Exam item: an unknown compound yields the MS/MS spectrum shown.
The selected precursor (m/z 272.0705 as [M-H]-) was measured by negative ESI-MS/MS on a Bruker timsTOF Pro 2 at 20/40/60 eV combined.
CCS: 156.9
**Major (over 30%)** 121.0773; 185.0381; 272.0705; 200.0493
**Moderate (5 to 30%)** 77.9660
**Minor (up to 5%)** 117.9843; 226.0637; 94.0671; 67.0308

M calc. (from [M-H]-): 272.0705 + 1.0073 = 273.0778 Da
Even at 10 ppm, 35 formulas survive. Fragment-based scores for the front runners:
C10H15N3O4S -2.0 ppm, 100%
C9H13FN5O2P -4.8 ppm, 100%
C8H14F3N3O2S +6.9 ppm, 100%
Tied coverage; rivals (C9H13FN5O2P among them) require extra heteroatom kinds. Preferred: C10H15N3O4S, -2.0 ppm, RDBE 5.
Given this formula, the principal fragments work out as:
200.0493 C7H10N3O2S-, loss of C3H4O2
185.0381 C7H9N2O2S-, loss of C3H5NO2
121.0773 C7H9N2-, loss of C3H5NO4S
77.9660 NO2S-, loss of C10H14N2O2
Final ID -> OC(=O)C(C)NS(=O)(=O)c1cnn(CC2CC2)c1 | C10H15N3O4S
